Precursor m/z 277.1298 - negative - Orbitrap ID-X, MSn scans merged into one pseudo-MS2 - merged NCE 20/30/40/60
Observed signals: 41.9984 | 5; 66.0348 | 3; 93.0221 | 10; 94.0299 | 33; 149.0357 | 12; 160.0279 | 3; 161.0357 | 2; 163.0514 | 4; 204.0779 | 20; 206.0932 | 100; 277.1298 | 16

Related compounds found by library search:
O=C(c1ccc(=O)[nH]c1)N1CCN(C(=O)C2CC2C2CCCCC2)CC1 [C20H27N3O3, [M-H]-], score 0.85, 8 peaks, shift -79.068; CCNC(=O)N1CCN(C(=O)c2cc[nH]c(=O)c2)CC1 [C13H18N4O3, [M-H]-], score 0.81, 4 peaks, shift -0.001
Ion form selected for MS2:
[M-H]-
Which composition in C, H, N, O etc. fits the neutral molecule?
C13H18N4O3
Top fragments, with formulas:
206.0932 C10H12N3O2-; 204.0779 C10H10N3O2-; 94.0299 C5H4NO-
Anyone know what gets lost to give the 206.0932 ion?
C3H5NO
Rings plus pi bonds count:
7
Structure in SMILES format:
CCNC(=O)N1CCN(C(=O)c2cncc(O)c2)CC1
